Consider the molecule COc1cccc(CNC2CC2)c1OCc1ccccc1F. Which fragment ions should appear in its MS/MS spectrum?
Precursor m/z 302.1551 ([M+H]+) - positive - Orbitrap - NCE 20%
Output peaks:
70.0649 5
71.0489 8
109.0446 77
162.1276 6
181.0661 3
185.0762 18
213.0712 42
217.1025 6
245.0974 100
302.1556 13
